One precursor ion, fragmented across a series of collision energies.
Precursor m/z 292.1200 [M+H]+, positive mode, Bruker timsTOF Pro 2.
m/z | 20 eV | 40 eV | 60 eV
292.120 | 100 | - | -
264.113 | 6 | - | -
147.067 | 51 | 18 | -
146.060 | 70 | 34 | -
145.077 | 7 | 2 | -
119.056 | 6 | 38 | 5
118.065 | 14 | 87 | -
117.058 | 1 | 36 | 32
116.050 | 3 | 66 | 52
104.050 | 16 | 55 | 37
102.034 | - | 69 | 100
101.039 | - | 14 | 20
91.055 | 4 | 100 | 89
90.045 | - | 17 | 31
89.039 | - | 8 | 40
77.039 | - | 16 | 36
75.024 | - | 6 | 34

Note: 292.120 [C16H14N5O+] is the top peak at low CE, replaced by 102.034 [C7H4N+] once the energy is high.
Question: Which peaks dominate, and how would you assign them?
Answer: 147.067 C7H7N4+, 146.060 C9H8NO+, 118.065 C8H8N+, 117.058 C8H7N+, 116.050 C8H6N+, 104.050 C7H6N+, 102.034 C7H4N+, 101.039 C8H5+
Question: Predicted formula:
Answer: C16H13N5O
Question: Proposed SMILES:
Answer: N#Cc1cccc(OCCn2nnc(-c3ccccc3)n2)c1
Question: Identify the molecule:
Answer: 3-[2-(5-phenyl-2H-1,2,3,4-tetrazol-2-yl)ethoxy]benzonitrile
